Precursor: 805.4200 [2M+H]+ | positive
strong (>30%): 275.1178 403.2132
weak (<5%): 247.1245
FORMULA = C24H26N4O2
FRAGMENTS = 403.2132 C24H27N4O2+, 275.1178 C18H15N2O+
GROUPS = amide; benzene ring; piperidine; pyrazole
SMILES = Cc1ccc(-c2nn(-c3ccccc3)cc2C(=O)N2CCC(C(N)=O)CC2)c(C)c1
INSTRUMENT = Bruker timsTOF Pro 2
COLLISION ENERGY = 20/40/60 eV combined
CCS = 286.4
